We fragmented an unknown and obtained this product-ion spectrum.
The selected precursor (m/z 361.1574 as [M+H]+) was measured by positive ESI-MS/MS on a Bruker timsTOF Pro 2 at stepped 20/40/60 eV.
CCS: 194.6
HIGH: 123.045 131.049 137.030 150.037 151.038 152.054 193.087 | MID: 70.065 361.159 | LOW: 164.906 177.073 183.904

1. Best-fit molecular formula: C19H24N2O3S
2. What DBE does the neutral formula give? 9
3. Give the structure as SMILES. CC(C)Oc1ccccc1CNc1cccc(S(=O)(=O)NC2CC2)c1
